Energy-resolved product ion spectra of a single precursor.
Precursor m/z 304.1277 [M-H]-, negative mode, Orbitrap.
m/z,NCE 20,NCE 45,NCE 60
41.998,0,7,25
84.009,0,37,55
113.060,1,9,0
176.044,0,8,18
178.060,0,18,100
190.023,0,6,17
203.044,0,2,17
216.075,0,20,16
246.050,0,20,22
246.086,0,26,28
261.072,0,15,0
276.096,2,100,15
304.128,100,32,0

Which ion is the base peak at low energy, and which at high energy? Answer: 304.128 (C13H17F3N3O2-) and 178.060 (C6H7F3N3-), respectively.
Which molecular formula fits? C13H18F3N3O2. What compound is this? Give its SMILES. COCC1(C(=O)Nc2c(C)c(C(F)(F)F)nn2C)CCC1.
